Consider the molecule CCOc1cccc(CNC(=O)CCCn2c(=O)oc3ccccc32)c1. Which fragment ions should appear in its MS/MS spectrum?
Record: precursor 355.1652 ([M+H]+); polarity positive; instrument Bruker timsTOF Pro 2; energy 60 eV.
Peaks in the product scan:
77.039:85, 79.054:29, 91.055:38, 104.050:11, 107.050:100, 135.081:29, 136.040:9, 148.040:47
Collision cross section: 192.5
